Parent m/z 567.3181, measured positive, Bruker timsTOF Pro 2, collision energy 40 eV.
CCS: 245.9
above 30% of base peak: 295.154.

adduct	[2M+Na]+
formula	C15H20N4O
precursor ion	C30H40N8NaO2+
